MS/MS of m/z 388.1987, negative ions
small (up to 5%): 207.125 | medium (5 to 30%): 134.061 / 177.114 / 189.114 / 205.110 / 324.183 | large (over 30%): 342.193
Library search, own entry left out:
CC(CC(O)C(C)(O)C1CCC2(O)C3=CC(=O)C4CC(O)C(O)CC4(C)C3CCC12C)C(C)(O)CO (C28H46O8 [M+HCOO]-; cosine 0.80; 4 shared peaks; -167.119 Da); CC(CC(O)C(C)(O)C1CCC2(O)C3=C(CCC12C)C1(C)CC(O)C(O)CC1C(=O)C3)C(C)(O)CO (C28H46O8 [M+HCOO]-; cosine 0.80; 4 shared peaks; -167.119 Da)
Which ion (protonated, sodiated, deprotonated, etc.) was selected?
[M+HCOO]-
Formula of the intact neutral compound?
C18H25N5O2
Annotate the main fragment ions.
342.193 C18H24N5O2-, 324.183 C18H22N5O-, 207.125 C10H15N4O-, 205.110 C10H13N4O-, 189.114 C10H13N4-, 177.114 C9H13N4-, 134.061 C8H8NO-
Rings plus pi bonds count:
9
Compound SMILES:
Cc1cccc(C(=O)NCC2CC(c3nnc(N(C)C)[nH]3)CC2O)c1
Instrument:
Bruker timsTOF Pro 2
Collision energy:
20/40/60 eV combined
CCS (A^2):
198.0
